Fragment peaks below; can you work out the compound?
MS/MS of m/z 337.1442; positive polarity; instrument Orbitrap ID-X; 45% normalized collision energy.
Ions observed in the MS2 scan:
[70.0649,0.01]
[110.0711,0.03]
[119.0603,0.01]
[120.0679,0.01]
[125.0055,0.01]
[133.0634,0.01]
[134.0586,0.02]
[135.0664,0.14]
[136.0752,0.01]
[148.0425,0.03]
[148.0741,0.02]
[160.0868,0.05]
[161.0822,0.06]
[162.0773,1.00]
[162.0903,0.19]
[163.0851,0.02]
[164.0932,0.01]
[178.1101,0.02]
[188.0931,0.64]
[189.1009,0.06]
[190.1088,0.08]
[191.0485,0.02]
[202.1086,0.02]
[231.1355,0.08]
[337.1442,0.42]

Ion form [M+H]+; neutral M computed as 337.1442 - 1.0073 = 336.1369.
Mass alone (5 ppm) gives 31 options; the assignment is C14H20N6O2S, error +0.2 ppm, RDBE 8.
Consistent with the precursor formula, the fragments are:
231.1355 C11H15N6+, loss of C3H6O2S
190.1088 C9H12N5+, loss of C5H9NO2S
188.0931 C9H10N5+, loss of C5H11NO2S
162.0773 C7H8N5+, loss of C7H13NO2S
135.0664 C6H7N4+, loss of C8H14N2O2S
Assigned: N-methyl-N-[(1-{3-methyl-[1,2,4]triazolo[4,3-b]pyridazin-6-yl}azetidin-3-yl)methyl]cyclopropanesulfonamide / C14H20N6O2S / Cc1nnc2ccc(N3CC(CN(C)S(=O)(=O)C4CC4)C3)nn12
